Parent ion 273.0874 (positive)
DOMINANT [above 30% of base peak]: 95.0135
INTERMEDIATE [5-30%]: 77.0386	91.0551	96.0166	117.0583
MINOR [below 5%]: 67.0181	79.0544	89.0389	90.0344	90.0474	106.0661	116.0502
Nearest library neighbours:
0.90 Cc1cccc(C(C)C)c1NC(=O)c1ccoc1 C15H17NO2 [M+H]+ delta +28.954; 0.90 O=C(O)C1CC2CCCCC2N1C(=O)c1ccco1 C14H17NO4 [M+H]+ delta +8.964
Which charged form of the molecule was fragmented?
[M+H]+
What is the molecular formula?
C14H12N2O4
Assign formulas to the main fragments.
117.0583 C8H7N+; 116.0502 C8H6N+; 106.0661 C7H8N+; 95.0135 C5H3O2+; 77.0386 C6H5+
Suggested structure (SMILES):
O=C(Nc1cccc(N2CCOC2=O)c1)c1ccco1
MS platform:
Bruker timsTOF Pro 2
Collision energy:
60 eV
CCS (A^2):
156.7
